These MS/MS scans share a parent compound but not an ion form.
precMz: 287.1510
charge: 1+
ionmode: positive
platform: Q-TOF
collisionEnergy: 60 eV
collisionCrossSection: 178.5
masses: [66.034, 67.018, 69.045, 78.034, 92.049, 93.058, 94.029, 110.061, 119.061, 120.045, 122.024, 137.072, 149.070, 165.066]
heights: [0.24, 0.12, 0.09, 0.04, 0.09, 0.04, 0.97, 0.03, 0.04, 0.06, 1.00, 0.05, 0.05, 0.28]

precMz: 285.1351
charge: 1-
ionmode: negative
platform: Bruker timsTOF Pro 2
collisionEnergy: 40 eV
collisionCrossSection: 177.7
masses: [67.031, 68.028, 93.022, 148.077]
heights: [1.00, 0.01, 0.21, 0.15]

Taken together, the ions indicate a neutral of 286.1437 from 287.1510 as [M+H]+, 286.1424 from 285.1351 as [M-H]-.
1. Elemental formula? C15H18N4O2
2. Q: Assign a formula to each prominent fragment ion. from the [M+H]+ precursor, 165.066 C8H9N2O2+; 122.024 C6H4NO2+; 94.029 C5H4NO+; 69.045 C3H5N2+; 66.034 C4H4N+
3. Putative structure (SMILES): O=C(NCCn1ccnc1)c1ccnc(OC2CCC2)c1
